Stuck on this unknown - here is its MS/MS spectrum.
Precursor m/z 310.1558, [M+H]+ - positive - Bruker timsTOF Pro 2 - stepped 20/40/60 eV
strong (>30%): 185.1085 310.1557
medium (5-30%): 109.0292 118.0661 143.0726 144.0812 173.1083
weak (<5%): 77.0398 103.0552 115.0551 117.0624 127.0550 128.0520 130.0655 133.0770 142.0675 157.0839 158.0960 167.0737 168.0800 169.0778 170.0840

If [M+H]+ is correct, the neutral compound is 310.1558 - 1.0073 = 309.1485 Da.
Mass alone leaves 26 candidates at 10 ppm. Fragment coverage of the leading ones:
C15H20FN3O3 -1.1 ppm, 97%
C18H19N3O2 +2.6 ppm, 96%
C11H16FN9O +7.6 ppm, 95%
C15H23N3O2S -8.3 ppm, 97%
Candidate C18H19N3O2 preferred (+2.6 ppm, RDBE 11); candidates such as C15H20FN3O3 achieve the same coverage only with more heteroatom kinds.
Breaking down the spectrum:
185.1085 C12H13N2+, loss of C6H7NO2
173.1083 C11H13N2+, loss of C7H7NO2
170.0840 C11H10N2+, loss of C7H10NO2
169.0778 C11H9N2+, loss of C7H11NO2
109.0292 C6H5O2+, loss of C12H15N3
77.0398 C6H5+, loss of C12H15N3O2; phenyl
Here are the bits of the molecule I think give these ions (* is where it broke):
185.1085 *Cc1c(C)nn(-c2ccccc2)c1C
173.1083 *c1c(C)nn(-c2ccccc2)c1C
170.0840 *c1c(C)nn(-c2ccccc2)c1C
169.0778 *c1c(C)nn(-c2ccccc2)c1C
Everything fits Cc1ccc(C(=O)NCc2c(C)nn(-c3ccccc3)c2C)o1, a C18H19N3O2 molecule.
